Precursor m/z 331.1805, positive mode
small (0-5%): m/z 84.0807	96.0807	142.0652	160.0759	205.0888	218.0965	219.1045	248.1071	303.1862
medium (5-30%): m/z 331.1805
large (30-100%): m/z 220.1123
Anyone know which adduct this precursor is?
[M+H]+
Molecule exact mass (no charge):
330.1732
Identify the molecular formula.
C22H22N2O
Diagnostic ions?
84.0807 = tetrahydropyridinium (piperidine type)
Annotation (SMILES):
Cc1ccc2nc(-c3ccccc3)cc(C(=O)N3CCCCC3)c2c1
Which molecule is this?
6-methyl-2-phenyl-4-(1-piperidinylcarbonyl)quinoline
Instrument:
Orbitrap ID-X
Which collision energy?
60% (normalized)
